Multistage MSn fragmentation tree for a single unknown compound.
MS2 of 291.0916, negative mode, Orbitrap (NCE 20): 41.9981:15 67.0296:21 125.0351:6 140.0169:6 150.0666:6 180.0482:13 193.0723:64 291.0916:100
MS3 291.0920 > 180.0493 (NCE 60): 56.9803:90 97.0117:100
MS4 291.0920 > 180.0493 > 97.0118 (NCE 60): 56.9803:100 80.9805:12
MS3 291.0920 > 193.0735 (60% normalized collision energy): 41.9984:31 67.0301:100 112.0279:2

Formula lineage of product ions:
C13H15N4O2S- -(C4H5N3O)-> C9H10NOS- -(C4H5NO)-> C5H5S-
C13H15N4O2S- -(C5H6S)-> C8H9N4O2-
1. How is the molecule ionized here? [M-H]-
2. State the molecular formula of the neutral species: C13H16N4O2S
3. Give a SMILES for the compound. Cc1csc(C(=O)NC(C)(Cn2cccn2)C(N)=O)c1
